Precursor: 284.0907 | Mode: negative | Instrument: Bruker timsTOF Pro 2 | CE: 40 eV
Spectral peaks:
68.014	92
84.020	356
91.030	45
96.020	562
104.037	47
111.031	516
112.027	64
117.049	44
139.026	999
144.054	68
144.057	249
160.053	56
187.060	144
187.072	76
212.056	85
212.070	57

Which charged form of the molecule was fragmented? [M-H]-
Exact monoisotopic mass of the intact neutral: 285.0974
Ion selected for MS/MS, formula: C12H10N7O2-
Main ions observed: 139.026 C4H3N4O2-, 111.031 C3H3N4O-, 96.020 C3H2N3O-
How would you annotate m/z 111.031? C3H3N4O-
What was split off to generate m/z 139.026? C8H7N3
Candidate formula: C12H11N7O2
Total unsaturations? 11
Groups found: amide; pyridine; pyrazole
Candidate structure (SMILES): O=C(NCc1n[nH]c(=O)[nH]1)c1cccc(-n2cccn2)n1
What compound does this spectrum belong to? N-[(5-oxo-4,5-dihydro-1H-1,2,4-triazol-3-yl)methyl]-6-(1H-pyrazol-1-yl)pyridine-2-carboxamide
